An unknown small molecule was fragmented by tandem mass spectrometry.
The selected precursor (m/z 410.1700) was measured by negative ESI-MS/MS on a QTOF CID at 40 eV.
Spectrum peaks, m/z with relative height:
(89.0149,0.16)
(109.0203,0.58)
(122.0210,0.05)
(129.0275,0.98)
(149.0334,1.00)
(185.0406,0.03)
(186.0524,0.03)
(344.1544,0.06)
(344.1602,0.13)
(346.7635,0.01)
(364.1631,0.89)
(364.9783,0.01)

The [M+HCOO]- assignment implies a neutral mass of 410.1700 - 44.9982 = 365.1718 Da.
Elemental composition C19H22F3N3O (+0.8 ppm, RDBE 9), picked from 56 formulas within 10 ppm.
Can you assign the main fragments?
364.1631 C19H21F3N3O-, loss of formic acid from the adduct (CH2O2)
149.0334 C5H4F3N2-, loss of C15H19NO3
129.0275 C5H3F2N2-, loss of C15H20FNO3
109.0203 C5H2FN2-, loss of C15H21F2NO3
89.0149 C5HN2-, loss of C15H22F3NO3
The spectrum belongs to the C19H22F3N3O compound Cc1cccc(C2(CNC(=O)c3cnn(CC(F)(F)F)c3)CCCC2)c1.
